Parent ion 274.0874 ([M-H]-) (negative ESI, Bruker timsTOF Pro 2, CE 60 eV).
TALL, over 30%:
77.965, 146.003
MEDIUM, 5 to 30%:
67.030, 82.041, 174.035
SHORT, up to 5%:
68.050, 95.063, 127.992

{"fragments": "174.035 C5H8N3O2S-; 146.003 C3H4N3O2S-; 127.992 C3H2N3OS-; 77.965 NO2S-; 68.050 C4H6N-; 67.030 C3H3N2-", "formula": "C10H17N3O4S", "rdbe": "4", "smiles": "CCn1nccc1S(=O)(=O)NC(C(=O)O)C(C)C"}
